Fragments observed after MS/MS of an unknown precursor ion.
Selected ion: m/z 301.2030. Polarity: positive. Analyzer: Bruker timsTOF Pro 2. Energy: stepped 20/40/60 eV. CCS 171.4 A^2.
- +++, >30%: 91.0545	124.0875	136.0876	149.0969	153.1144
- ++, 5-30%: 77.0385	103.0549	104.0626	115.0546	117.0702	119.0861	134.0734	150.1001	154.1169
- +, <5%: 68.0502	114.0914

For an [M+H]+ ion, the uncharged species has mass 301.2030 - 1.0073 = 300.1957 Da.
Candidates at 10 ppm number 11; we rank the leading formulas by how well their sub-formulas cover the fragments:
C17H24N4O +2.4 ppm, 95%
C14H25FN4O2 -1.4 ppm, 90%
C14H28N4OS -8.9 ppm, 88%
C10H21FN10 +7.5 ppm, 67%
C15H29N2O2P -3.1 ppm, 45%
Fragment-based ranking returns C17H24N4O; error = +2.4 ppm, RDBE = 8.
Candidate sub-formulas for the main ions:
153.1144 C7H13N4+, loss of C10H12O
149.0969 C10H13O+, loss of C7H12N4
136.0876 C7H10N3+, loss of C10H15NO
124.0875 C6H10N3+, loss of C11H15NO
119.0861 C9H11+, loss of C8H14N4O
117.0702 C9H9+, loss of C8H16N4O
91.0545 C7H7+, loss of C10H18N4O; benzyl/tropylium
Final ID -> c1(C(C)NCc2nnc(C3CC3)n2C)cc(C)ccc1OC | C17H24N4O
